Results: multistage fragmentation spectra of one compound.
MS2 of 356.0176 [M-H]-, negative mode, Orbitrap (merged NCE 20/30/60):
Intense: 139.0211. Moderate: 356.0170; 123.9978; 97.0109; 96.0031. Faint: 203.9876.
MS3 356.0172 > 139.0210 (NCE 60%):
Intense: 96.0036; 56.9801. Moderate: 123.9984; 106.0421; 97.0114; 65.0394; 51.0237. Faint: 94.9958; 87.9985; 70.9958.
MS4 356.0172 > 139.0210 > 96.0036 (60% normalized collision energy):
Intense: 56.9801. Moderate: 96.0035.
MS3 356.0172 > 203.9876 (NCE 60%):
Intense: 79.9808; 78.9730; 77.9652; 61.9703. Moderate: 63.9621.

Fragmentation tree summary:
C15H15ClNO3S2- -(C8H8OS)-> C7H7ClNO2S-
{"formula": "C15H16ClNO3S2", "smiles": "N(CCc1ccc(C(C)=O)s1)S(=O)(=O)c1cccc(Cl)c1C"}
